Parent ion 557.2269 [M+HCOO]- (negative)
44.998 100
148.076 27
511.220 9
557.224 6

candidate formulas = C29H31F3N2O3 (0.0 ppm), C20H41F4N2O2PS2 (+0.7 ppm), C26H32F4N2O4 (-2.2 ppm), C17H35ClFN10O3P (-3.3 ppm), C29H34F2N2O2S (-4.3 ppm); 156 CHNOPSFCl formulas within 5 ppm
formula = C29H31F3N2O3
fragments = 511.220 C29H30F3N2O3-, 148.076 C9H10NO-
smiles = CNC(=O)C(c1ccccc1)N1CCc2cc(OC)c(OC)cc2C1CCc1ccc(C(F)(F)F)cc1
name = Almorexant
instrument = Orbitrap ID-X
collision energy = 15% (normalized)
